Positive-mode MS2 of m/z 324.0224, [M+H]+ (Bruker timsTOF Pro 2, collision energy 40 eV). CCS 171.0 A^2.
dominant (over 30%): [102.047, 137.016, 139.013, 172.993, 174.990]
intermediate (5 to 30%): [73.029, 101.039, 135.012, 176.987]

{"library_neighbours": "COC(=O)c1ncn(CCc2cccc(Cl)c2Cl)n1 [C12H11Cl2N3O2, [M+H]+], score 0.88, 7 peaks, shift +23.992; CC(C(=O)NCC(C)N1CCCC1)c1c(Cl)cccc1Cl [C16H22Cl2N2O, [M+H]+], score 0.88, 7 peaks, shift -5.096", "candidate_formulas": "C12H15Cl2NO3S (+0.5 ppm), C7H12ClF2N3O5S (-0.9 ppm), C11H9F4N3S2 (-7.1 ppm), C9F3N9O2 (+7.5 ppm), C15H5N3O6 (-8.4 ppm); 89 CHNOPSFCl formulas within 10 ppm", "formula": "C12H15Cl2NO3S", "fragments": "172.993 C8H7Cl2+, 137.016 C8H6Cl+, 135.012 C4H7O3S+, 102.047 C8H6+, 101.039 C8H5+", "smiles": "CC(NC(=O)CCS(C)(=O)=O)c1cccc(Cl)c1Cl"}
